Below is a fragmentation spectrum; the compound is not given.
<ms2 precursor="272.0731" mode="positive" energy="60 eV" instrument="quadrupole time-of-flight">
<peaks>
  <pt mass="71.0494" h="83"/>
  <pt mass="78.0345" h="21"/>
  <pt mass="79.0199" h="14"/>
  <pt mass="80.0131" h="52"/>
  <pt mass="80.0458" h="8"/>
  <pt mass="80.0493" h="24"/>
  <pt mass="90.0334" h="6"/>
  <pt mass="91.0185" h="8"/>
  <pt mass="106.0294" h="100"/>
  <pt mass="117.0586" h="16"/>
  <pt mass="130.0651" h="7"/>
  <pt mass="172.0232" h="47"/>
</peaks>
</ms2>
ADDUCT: [M+H]+
PRECURSOR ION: C12H12F2NO4+
FORMULA: C12H11F2NO4
GROUPS: amide, benzene ring
SMILES: O=C(Nc1ccc2c(c1)OC(F)(F)O2)C1CCCO1
